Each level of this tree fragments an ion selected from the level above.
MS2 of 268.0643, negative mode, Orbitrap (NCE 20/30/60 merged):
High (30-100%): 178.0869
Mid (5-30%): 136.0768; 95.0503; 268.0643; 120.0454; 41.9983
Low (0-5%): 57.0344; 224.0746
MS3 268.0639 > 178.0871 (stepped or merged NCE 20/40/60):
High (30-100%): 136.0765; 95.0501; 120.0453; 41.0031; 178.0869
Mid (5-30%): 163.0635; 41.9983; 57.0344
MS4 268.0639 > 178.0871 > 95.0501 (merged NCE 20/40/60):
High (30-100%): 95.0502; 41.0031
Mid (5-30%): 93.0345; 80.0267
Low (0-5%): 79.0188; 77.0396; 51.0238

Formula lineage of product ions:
C12H14NO4S- -(C2H2O2S)-> C10H12NO2- -(C4H5NO)-> C6H7O-
1. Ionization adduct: [M-H]-
2. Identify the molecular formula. C12H15NO4S
3. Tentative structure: Cc1cc(C(=O)NC2(C(=O)O)CCSC2)c(C)o1
